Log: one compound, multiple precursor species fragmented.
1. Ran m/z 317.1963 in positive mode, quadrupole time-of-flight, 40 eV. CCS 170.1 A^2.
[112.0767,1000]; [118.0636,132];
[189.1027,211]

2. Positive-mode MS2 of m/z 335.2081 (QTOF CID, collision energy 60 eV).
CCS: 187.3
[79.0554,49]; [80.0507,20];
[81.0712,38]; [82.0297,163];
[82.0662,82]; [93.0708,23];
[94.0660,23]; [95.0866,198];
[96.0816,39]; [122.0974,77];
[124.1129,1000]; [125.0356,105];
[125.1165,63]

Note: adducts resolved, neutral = 334.1996 from 317.1963 as [M+H-H2O]+; 334.2008 from 335.2081 as [M+H]+.
What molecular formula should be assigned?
C17H26N4O3
Annotate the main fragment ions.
from the [M+H-H2O]+ precursor, 118.0636 C8H8N+; 112.0767 C6H10NO+
Connectivity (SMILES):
CC(C)n1cc(CNC(=O)C23CCCCC2NCC3)c(=O)[nH]c1=O
